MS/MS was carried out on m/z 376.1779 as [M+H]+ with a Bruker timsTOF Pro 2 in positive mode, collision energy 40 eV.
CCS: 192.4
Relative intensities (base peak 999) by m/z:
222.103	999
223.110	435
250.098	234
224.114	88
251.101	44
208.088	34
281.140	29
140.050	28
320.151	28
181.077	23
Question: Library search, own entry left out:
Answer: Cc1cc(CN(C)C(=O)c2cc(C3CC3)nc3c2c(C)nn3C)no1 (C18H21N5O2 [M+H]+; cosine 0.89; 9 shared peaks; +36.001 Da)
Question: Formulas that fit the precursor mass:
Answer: C12H23FN9O2P (+2.6 ppm), C21H21N5O2 (+2.9 ppm), C13H25N7O4S (+4.7 ppm), C19H31Cl2NO2 (-6.8 ppm), C14H26N5O5P (+9.2 ppm); 73 CHNOPSFCl formulas within 10 ppm
Question: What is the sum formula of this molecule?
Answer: C21H21N5O2
Question: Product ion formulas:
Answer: 250.098 C15H12N3O+, 222.103 C14H12N3+, 208.088 C13H10N3+
Question: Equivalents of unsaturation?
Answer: 14
Question: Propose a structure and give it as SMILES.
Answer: Cc1cc(CN(C)C(=O)c2cc(-c3ccccc3)nc3c2c(C)nn3C)no1
Question: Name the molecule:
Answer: N,1,3-trimethyl-N-[(5-methyl-1,2-oxazol-3-yl)methyl]-6-phenyl-1H-pyrazolo[3,4-b]pyridine-4-carboxamide
